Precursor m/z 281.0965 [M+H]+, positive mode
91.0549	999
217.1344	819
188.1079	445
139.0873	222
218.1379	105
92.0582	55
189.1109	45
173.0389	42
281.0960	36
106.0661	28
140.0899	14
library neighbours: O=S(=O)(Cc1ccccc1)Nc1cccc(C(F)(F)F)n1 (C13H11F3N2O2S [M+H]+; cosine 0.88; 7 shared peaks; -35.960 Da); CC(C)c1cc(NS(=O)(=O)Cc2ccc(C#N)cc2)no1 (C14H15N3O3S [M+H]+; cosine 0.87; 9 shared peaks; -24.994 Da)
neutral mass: 280.0882
candidate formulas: C8H11F3N6O2 (-1.2 ppm), C13H16N2O3S (+3.8 ppm), C8H16F4N2O2S (+8.4 ppm); 35 CHNOPSFCl formulas within 10 ppm
formula: C13H16N2O3S
fragments: 173.0389 C6H9N2O2S+; 91.0549 C7H7+
smiles: CC(C)c1cc(NS(=O)(=O)Cc2ccccc2)no1
instrument: Bruker timsTOF Pro 2
collision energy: 20 eV
ccs: 158.8
